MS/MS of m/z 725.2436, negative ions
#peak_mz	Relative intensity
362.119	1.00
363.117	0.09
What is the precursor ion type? [2M-H]-. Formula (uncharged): C17H21N3O4S. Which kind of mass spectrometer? Bruker timsTOF Pro 2. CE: 20 eV. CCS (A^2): 259.5.
